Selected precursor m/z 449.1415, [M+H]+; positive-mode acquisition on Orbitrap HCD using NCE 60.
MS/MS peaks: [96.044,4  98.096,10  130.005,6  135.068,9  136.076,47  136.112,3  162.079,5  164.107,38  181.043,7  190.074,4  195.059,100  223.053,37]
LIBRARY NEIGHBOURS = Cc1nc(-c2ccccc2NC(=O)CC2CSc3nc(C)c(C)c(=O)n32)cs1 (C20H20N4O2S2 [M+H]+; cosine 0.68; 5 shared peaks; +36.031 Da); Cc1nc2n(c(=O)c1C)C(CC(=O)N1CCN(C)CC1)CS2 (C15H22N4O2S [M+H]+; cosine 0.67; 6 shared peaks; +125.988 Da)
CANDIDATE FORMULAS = C24H18F2N4O3 (-1.1 ppm), C21H25ClN4O3S (+1.4 ppm), C21H24F4O4S (+2.4 ppm), C13H29ClN6O5S2 (+2.9 ppm); 145 CHNOPSFCl formulas within 5 ppm
FORMULA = C21H25ClN4O3S
FRAGMENTS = 223.053 C10H11N2O2S+; 195.059 C9H11N2OS+; 164.107 C10H14NO+; 136.076 C8H10NO+; 98.096 C6H12N+
RDBE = 11
SMILES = C1Sc2nc(C)c(C)c(=O)n2C1CC(=O)N1CCC(COc2ccncc2Cl)CC1
